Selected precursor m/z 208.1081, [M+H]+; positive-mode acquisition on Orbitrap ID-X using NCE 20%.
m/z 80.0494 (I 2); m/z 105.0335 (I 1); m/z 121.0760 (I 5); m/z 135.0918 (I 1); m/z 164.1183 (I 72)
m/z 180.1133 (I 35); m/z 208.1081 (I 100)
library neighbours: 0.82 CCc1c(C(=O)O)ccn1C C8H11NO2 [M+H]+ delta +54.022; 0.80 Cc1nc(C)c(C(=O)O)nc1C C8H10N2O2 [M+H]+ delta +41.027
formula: C10H13N3O2
precursor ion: C10H14N3O2+
neutral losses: CO (carbon monoxide) to 180.1133, CO2 (carbon dioxide) to 164.1183
name: 4-(piperazin-1-yl)pyridine-2-carboxylic acid
smiles: O=C(O)c1cc(N2CCNCC2)ccn1
